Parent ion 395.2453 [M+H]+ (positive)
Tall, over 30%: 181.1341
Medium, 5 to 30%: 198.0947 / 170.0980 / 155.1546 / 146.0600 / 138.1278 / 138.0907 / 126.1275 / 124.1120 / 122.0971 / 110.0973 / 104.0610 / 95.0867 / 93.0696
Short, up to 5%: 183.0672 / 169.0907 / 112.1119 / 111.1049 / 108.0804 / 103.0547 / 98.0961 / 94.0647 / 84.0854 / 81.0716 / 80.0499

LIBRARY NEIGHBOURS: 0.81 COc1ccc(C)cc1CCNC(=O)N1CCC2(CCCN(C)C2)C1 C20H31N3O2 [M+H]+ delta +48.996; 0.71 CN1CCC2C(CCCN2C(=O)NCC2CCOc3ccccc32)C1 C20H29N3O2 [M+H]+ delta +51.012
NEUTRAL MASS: 394.2369
FORMULA: C23H30N4O2
FRAGMENTS: 181.1341 C10H17N2O+, 155.1546 C9H19N2+, 146.0600 C9H8NO+, 124.1120 C8H14N+, 122.0971 C8H12N+
SMILES: CN1CCCC2(CCN(C(=O)NCc3ccc(Cn4ccccc4=O)cc3)C2)C1
NAME: 7-methyl-N-({4-[(2-oxo-1,2-dihydropyridin-1-yl)methyl]phenyl}methyl)-2,7-diazaspiro[4.5]decane-2-carboxamide
INSTRUMENT: Bruker timsTOF Pro 2
COLLISION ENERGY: 60 eV
CCS: 263.7
